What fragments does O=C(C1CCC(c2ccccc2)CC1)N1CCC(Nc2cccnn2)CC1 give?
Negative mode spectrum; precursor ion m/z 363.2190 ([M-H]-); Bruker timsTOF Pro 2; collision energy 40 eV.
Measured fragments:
       m/e         RA
=====================
  177.1155       1000
  148.0893        223
  202.1248        196
  120.0571        161
   94.0413        127
  175.0997        113
  335.2222         67
  363.2153         53
Ion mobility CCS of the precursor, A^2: 205.8
